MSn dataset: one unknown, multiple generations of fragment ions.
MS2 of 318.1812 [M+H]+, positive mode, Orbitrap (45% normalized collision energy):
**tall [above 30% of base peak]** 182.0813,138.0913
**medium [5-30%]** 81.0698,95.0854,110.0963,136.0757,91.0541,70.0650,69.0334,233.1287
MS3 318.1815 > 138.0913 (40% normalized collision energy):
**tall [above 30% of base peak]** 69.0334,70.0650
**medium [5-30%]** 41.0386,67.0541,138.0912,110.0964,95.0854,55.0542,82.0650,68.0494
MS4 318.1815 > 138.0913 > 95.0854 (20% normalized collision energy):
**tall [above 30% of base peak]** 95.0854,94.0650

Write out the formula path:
C17H24N3O3+ -(C9H12N2O2)-> C8H12NO+ -(CHNO)-> C7H11+
1. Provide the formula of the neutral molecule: C17H23N3O3
2. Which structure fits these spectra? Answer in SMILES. O=C(c1coc(C2CCCC2)n1)N1CCC(N2CCCC2=O)C1
